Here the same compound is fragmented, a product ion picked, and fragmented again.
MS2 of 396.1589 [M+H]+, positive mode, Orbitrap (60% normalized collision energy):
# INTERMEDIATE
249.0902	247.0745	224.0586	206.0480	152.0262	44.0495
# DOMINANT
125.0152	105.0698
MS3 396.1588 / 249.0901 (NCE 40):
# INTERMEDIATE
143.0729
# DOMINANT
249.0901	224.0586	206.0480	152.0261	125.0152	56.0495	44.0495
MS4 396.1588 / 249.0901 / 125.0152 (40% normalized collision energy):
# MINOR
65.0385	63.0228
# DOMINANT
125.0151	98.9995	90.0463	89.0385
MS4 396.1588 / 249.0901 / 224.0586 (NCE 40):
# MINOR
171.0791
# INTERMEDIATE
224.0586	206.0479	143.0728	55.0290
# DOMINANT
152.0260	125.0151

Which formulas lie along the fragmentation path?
C21H23ClN5O+, minus C9H9NO gives C12H14ClN4+, minus C5H8N4 gives C7H6Cl+
Which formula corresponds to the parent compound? C21H22ClN5O
Structure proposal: CC(NC(=O)N1CCn2c(Cc3ccccc3Cl)nnc2C1)c1ccccc1
